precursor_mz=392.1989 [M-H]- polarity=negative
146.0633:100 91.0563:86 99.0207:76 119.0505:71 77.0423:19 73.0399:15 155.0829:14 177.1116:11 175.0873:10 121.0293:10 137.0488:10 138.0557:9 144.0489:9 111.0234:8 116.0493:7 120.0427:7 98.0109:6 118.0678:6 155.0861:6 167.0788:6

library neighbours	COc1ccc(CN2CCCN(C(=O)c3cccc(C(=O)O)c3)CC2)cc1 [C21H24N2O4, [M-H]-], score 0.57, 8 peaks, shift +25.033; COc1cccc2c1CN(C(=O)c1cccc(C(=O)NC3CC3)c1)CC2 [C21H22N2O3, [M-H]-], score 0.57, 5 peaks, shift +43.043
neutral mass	393.2052
formula	C23H27N3O3
fragments	146.0633 C9H8NO-, 119.0505 C8H7O-, 99.0207 C3H3N2O2-, 91.0563 C7H7-, 73.0399 C2H5N2O-
smiles	c1(C(=O)N2CCCC2(C)C(=O)NCC(=O)NCCc2ccccc2)ccccc1
name	2-[(1-benzoyl-2-methylpyrrolidin-2-yl)formamido]-N-(2-phenylethyl)acetamide
instrument	Bruker timsTOF Pro 2
collision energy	60 eV
ccs	197.2
